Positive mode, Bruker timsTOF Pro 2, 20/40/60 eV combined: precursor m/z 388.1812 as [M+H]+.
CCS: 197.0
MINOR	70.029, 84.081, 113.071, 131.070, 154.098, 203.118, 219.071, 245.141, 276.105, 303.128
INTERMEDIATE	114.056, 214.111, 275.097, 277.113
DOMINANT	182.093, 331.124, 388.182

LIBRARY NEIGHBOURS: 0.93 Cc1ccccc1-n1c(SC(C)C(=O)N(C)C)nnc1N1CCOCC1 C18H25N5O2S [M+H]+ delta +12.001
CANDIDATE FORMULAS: C13H31Cl2N7S (+0.1 ppm), C17H30N3O3PS (-1.6 ppm), C19H25N5O2S (+2.7 ppm), C16H24ClF2N7 (-2.7 ppm), C14H25F4N5OS (+6.0 ppm); 80 CHNOPSFCl formulas within 10 ppm
FORMULA: C19H25N5O2S
SMILES: CC(Sc1nnc(N2CCOCC2)n1-c1ccccc1C)C(=O)NC1CC1
